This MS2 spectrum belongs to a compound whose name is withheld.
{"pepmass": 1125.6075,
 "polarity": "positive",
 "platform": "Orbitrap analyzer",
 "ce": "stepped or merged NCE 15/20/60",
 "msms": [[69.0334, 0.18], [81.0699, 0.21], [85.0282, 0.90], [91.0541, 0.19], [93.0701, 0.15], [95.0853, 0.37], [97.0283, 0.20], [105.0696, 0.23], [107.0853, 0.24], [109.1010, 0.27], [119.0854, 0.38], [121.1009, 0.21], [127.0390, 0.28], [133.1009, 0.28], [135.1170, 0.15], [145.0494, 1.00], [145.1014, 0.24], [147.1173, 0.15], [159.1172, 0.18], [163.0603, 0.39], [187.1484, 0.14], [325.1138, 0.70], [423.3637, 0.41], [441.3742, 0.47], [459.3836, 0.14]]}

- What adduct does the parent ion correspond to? [M+H]+
- Neutral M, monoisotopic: 1124.5979
- Molecular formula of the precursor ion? C54H93O24+
- Write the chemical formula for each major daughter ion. 325.1138 C12H21O10+; 163.0603 C6H11O5+; 145.0494 C6H9O4+; 127.0390 C6H7O3+; 85.0282 C4H5O2+
- Formula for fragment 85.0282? C4H5O2+
- m/z 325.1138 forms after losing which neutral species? C42H72O14
- Proposed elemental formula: C54H92O24
- Sum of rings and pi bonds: 9
- What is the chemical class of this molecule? Steroidal glycosides
- Where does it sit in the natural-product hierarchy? Terpenoids > Triterpenoids
- Moieties: alcohol, glycoside, steroid-type tetracycle
- Assigned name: Mogroside IV-A
- Which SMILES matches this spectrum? C1(OC2CCC3C(=CCC4C3(C)C(O)CC3(C)C(C(C)CCC(OC5OC(COC6OC(CO)C(O)C(O)C6O)C(O)C(O)C5O)C(C)(C)O)CCC43C)C2(C)C)OC(COC2OC(CO)C(O)C(O)C2O)C(O)C(O)C1O
- List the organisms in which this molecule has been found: Siraitia grosvenorii
